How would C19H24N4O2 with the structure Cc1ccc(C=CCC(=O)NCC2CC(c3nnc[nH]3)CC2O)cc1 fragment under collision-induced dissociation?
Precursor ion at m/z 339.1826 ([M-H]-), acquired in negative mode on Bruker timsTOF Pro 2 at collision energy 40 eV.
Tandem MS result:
95.026 = 14
128.071 = 100
146.071 = 4
182.093 = 10
294.113 = 2
